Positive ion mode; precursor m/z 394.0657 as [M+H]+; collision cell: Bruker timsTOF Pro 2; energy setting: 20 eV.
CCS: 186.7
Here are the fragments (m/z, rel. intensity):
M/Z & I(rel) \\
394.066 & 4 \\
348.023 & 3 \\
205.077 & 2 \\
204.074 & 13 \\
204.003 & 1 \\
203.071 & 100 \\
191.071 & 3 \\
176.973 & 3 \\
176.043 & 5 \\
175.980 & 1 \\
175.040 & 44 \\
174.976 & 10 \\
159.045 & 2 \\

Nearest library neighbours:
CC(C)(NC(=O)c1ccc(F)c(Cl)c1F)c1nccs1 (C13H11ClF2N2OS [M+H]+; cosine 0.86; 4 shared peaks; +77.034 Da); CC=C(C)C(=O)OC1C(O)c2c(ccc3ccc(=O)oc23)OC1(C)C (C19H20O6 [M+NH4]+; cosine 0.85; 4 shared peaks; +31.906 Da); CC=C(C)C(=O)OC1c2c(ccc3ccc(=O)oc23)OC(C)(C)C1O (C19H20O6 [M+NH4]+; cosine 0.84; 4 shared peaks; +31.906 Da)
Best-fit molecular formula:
C19H14ClF2NO4
Main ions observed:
174.976 C7H2ClF2O+
Predicted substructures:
ester, amide, benzene ring, furan, aryl fluoride, aryl chloride
What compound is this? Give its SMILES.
CCOC(=O)c1oc2ccccc2c1CNC(=O)c1cc(F)c(F)cc1Cl
Library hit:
ethyl 3-{[(2-chloro-4,5-difluorophenyl)formamido]methyl}-1-benzofuran-2-carboxylate
